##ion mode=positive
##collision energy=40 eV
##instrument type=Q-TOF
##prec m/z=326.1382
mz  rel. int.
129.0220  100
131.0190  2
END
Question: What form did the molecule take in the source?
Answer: [M+H]+
Question: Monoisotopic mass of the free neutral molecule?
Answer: 325.1306
Question: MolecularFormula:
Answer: C14H20ClN5O2
Question: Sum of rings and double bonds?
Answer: 7
Question: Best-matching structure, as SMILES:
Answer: Cn1cc(Cl)c(CNC(=O)NCC2CC(=O)N(C3CC3)C2)n1
